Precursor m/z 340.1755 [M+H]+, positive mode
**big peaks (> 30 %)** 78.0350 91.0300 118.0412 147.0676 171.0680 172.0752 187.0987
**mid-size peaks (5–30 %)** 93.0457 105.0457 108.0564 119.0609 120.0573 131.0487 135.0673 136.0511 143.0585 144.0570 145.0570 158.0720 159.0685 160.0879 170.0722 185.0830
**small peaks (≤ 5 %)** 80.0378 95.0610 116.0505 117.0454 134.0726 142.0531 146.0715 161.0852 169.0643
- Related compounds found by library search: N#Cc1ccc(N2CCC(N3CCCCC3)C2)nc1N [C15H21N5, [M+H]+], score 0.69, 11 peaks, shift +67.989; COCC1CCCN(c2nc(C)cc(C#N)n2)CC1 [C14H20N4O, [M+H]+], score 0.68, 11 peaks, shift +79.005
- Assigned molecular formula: C16H20F3N5
- Parent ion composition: C16H21F3N5+
- Double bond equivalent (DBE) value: 8
- Functional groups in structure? tertiary amine; nitrile; piperidine; pyrimidine; trifluoromethyl
- What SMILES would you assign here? Cc1cc(C#N)nc(NC2CC(N3CCC(C(F)(F)F)CC3)C2)n1
- Which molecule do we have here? 6-methyl-2-({3-[4-(trifluoromethyl)piperidin-1-yl]cyclobutyl}amino)pyrimidine-4-carbonitrile
- Instrument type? Bruker timsTOF Pro 2
- Collision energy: 60 eV
